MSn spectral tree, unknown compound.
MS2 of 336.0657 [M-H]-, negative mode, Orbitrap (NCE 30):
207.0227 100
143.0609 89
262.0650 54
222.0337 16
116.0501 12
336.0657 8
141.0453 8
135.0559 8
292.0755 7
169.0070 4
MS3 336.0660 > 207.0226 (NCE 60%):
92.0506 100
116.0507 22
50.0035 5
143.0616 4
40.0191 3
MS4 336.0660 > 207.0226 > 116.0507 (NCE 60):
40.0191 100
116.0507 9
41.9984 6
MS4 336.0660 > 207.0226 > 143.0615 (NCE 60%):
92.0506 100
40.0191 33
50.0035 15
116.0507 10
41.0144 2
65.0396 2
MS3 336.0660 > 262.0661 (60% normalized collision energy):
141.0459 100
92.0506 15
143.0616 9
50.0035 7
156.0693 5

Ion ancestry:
C14H14N3O5S- -(C5H7NO3)-> C9H7N2O2S- -(O2S)-> C9H7N2-
C14H14N3O5S- -(C2H2O3)-> C12H12N3O2S-
Q: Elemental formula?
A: C14H15N3O5S
Q: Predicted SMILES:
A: n1cc(S(=O)(=O)NC2(C(=O)O)CCOC2)cn1-c1ccccc1
